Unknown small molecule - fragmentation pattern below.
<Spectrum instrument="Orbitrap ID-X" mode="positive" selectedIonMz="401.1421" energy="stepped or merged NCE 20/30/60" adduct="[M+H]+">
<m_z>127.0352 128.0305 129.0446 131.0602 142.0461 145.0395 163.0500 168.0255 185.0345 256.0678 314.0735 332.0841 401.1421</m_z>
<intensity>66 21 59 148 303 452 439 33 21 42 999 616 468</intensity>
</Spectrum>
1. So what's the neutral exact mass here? 400.1347
2. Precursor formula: C20H19F2N4O3+
3. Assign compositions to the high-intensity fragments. 314.0735 C16H10F2N3O2+; 256.0678 C14H8F2N3+; 168.0255 C8H4F2NO+; 145.0395 C8H5N2O+; 142.0461 C7H6F2N+; 131.0602 C8H7N2+; 129.0446 C8H5N2+
4. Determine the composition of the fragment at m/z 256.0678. C14H8F2N3+
5. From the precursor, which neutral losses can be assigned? C4H9NO (morpholine) to 314.0735
6. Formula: C20H18F2N4O3
7. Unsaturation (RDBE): 13
8. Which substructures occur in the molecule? amide, benzene ring, morpholine, pyrazole, aryl fluoride
9. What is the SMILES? O=C(Cn1nc(C(=O)N2CCOCC2)c2ccccc21)Nc1ccc(F)cc1F
10. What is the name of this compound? N-(2,4-DIFLUOROPHENYL)-2-[3-(MORPHOLINE-4-CARBONYL)-1H-INDAZOL-1-YL]ACETAMIDE
